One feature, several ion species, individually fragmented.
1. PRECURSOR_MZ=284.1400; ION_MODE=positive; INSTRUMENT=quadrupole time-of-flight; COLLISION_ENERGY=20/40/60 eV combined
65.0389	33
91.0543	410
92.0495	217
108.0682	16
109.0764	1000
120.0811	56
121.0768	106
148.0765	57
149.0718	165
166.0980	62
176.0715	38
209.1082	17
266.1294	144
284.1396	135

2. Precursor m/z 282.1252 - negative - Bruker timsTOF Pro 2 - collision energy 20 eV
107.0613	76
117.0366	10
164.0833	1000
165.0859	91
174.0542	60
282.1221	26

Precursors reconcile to 283.1327 from 284.1400 as [M+H]+, 283.1325 from 282.1252 as [M-H]-.
Formula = C16H17N3O2
Fragments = from the [M+H]+ precursor, 266.1294 C16H16N3O+; 149.0718 C8H9N2O+; 109.0764 C6H9N2+; 92.0495 C6H6N+; 91.0543 C7H7+
Smiles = C(=O)(CNC(=O)Cc1ccccc1)Nc1cc(C)ccn1
